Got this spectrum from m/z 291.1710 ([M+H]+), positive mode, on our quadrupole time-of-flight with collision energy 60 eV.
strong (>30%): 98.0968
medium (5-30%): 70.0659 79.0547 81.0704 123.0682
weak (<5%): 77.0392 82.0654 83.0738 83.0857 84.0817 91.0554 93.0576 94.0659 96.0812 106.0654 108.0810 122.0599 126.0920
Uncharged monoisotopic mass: 290.1630
Report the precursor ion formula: C16H23N2O3+
For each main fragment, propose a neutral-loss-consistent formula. 123.0682 C7H9NO+; 98.0968 C6H12N+; 70.0659 C4H8N+
Ion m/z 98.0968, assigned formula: C6H12N+
Loss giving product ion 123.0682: C9H14NO2
Which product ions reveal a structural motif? 77.0392 = phenyl
Deduce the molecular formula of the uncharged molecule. C16H22N2O3
Hydrogen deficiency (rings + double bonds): 7
What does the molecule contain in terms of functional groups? amide, lactam, methoxy, benzene ring
SMILES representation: COc1ccc(C)cc1NC(=O)C1(C)CCCCNC1=O
